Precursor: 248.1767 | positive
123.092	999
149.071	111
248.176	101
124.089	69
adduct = [M+H]+
neutral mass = 247.1685
candidate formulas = C12H26NO2P (-2.8 ppm), C13H26ClNO (-3.5 ppm), C14H21N3O (+3.9 ppm), C11H25N3OS (-9.7 ppm); 5 CHNOPSFCl formulas within 10 ppm
formula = C14H21N3O
precursor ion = C14H22N3O+
smiles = CCC1(CNC(=O)Nc2c(C)cncc2C)CC1
name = 1-(3,5-dimethylpyridin-4-yl)-3-[(1-ethylcyclopropyl)methyl]urea
instrument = Bruker timsTOF Pro 2
collision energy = 20 eV
ccs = 166.7
